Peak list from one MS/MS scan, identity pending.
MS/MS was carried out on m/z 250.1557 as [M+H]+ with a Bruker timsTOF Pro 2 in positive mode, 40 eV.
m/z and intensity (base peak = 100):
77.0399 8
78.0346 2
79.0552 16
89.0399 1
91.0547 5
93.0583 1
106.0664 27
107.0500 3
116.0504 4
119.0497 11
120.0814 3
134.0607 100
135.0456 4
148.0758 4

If [M+H]+ is correct, the neutral compound is 250.1557 - 1.0073 = 249.1484 Da.
Formula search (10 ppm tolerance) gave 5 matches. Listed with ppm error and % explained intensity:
C10H20FN3O3 -1.8 ppm, 21%
C13H19N3O2 +2.8 ppm, 100%
C11H24NO3P -3.8 ppm, 0%
C12H24ClNO2 -4.5 ppm, 0%
C8H20ClN7 +6.2 ppm, 61%
The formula C13H19N3O2 best accounts for the observed fragments, at +2.8 ppm and RDBE 6.
Taking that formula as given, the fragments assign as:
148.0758 C9H10NO+, loss of C4H10N2O
134.0607 C8H8NO+, loss of C5H12N2O
119.0497 C8H7O+, loss of C5H13N3O
116.0504 C8H6N+, loss of C5H14N2O2
106.0664 C7H8N+, loss of C6H12N2O2
91.0547 C7H7+, loss of C6H13N3O2; benzyl/tropylium
79.0552 C6H7+, loss of C7H13N3O2
77.0399 C6H5+, loss of C7H15N3O2; phenyl
Fragment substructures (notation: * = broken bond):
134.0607 *Cc1cccc(C(N)=O)c1
119.0497 *Cc1cccc(C(*)=O)c1
116.0504 *c1cccc(CN(*)C)c1
91.0547 *Cc1cccc(*)c1
In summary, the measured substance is CC(C)NC(=O)N(C)Cc1cccc(C(N)=O)c1, of composition C13H19N3O2.
